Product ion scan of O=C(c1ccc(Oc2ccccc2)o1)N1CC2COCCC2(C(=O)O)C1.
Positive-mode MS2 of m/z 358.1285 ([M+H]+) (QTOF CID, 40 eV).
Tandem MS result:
77.0389	60
103.0544	28
131.0497	128
187.0398	999
CCS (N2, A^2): 186.6
